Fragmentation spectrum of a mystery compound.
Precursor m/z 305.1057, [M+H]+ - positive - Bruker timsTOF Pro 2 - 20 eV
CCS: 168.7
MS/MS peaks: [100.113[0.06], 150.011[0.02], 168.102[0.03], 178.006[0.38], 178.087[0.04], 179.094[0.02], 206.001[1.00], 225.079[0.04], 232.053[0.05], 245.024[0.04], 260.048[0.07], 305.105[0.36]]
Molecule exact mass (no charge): 304.0979
Proposed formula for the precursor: C16H18ClN2O2+
MS2 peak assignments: 260.048 C14H11ClNO2+; 245.024 C13H8ClNO2+; 206.001 C10H5ClNO2+; 178.087 C10H12NO2+; 178.006 C9H5ClNO+; 100.113 C6H14N+
Composition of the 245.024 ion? C13H8ClNO2+
List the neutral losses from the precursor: C2H7N (dimethylamine or ethylamine) to 260.048
Proposed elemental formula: C16H17ClN2O2
From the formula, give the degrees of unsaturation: 9
Anyone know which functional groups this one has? amide; benzene ring; aryl chloride
Compound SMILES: C=C(C)CN(CC)C(=O)c1conc1-c1ccc(Cl)cc1
